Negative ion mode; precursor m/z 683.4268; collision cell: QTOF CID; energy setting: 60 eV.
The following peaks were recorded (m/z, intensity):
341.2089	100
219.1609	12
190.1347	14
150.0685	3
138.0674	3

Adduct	[2M-H]-
Formula	C18H26N6O
Precursor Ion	C36H51N12O2-
Groups	amide, pyrrolidine, pyrazole
Smiles	C1(C2CC2)CN(C(=O)c2n[nH]c(C)c2C)CC1c1nc(C(C)C)n[nH]1
